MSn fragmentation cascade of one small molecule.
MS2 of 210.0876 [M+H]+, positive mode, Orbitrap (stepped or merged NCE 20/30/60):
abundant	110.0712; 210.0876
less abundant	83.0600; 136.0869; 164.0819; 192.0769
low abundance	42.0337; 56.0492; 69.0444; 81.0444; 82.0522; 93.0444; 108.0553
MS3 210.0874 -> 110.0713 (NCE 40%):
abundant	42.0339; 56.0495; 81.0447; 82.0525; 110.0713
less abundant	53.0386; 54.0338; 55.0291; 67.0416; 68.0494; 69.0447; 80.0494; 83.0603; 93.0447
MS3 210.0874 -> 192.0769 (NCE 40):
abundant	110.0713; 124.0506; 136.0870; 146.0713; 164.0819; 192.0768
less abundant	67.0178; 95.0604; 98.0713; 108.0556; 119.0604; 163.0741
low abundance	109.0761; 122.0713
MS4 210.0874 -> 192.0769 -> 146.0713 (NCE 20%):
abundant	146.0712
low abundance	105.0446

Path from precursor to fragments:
C9H12N3O3+ -(C4H4O3)-> C5H8N3+
C9H12N3O3+ -(H2O)-> C9H10N3O2+ -(CH2O2)-> C8H8N3+
1. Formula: C9H11N3O3
2. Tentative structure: n1c(N2CC(C(=O)O)CC2=O)ccn1C
